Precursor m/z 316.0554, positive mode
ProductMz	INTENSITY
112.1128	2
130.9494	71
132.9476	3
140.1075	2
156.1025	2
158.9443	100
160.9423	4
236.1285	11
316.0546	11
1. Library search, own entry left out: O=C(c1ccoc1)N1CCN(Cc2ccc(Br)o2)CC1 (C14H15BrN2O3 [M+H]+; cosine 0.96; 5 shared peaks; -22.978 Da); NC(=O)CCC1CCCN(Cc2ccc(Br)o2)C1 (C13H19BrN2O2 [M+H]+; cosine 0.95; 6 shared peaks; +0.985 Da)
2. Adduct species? [M+H]+
3. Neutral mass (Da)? 315.0470
4. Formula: C13H18BrNO3
5. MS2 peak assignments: 236.1285 C13H18NO3+, 158.9443 C5H4BrO+, 130.9494 C4H4Br+
6. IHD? 5
7. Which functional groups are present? carboxylic acid; tertiary amine; piperidine; furan; aryl bromide
8. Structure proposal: CCC1(C(=O)O)CCN(Cc2ccc(Br)o2)CC1
9. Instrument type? Bruker timsTOF Pro 2
10. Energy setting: 20/40/60 eV combined
11. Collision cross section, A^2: 165.5
